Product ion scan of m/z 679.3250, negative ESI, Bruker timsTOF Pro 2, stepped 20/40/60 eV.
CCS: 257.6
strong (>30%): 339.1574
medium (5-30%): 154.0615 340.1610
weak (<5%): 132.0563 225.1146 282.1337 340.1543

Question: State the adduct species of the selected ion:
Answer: [2M-H]-
Question: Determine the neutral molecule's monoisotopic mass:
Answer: 340.1648
Question: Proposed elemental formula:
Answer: C17H20N6O2
Question: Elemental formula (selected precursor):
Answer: C34H39N12O4-
Question: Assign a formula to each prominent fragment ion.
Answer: 339.1574 C17H19N6O2-; 154.0615 C6H8N3O2-; 132.0563 C7H6N3-
Question: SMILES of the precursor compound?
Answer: Cn1c(N2CCC(Nc3nc4ccccc4[nH]3)C2)cc(=O)n(C)c1=O
